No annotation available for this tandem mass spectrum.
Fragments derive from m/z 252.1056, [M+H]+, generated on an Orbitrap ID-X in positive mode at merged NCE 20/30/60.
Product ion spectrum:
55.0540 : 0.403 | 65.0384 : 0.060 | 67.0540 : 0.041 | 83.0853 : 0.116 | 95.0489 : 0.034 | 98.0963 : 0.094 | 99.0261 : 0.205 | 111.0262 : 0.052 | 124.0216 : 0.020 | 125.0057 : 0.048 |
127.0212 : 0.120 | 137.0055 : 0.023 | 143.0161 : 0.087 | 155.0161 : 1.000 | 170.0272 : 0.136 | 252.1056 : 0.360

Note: [M+H]+ assumed; M = 252.1056 - 1.0073 = 251.0983 Da.
Of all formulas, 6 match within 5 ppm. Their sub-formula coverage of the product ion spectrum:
C11H11F2N5 +0.3 ppm, 79%
C13H17NO2S +1.3 ppm, 100%
C10H18FNO3S -3.3 ppm, 50%
Annotation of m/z 99.0261 as C5H7S+ requires C13H17NO2S; C11H11F2N5 cannot supply it.
The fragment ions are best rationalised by C13H17NO2S (delta +1.3 ppm, RDBE 6).
Interpreting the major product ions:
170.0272 C7H8NO2S+, loss of C6H10
155.0161 C7H7O2S+, loss of C6H11N
143.0161 C6H7O2S+, loss of C7H11N
127.0212 C6H7OS+, loss of C7H11NO
99.0261 C5H7S+, loss of C8H11NO2
98.0963 C6H12N+, loss of C7H6O2S
83.0853 C6H11+, loss of C7H7NO2S
65.0384 C5H5+, loss of C8H13NO2S
55.0540 C4H7+, loss of C9H11NO2S
Explained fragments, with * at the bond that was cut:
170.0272 *N1Cc2cc(C(=O)O)sc2C1
155.0161 *Cc1cc(C(=O)O)sc1C*
98.0963 *N(*)C1CCCCC1
83.0853 *C1CCCCC1
In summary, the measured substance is O=C(O)c1cc2c(s1)CN(C1CCCCC1)C2, of composition C13H17NO2S.
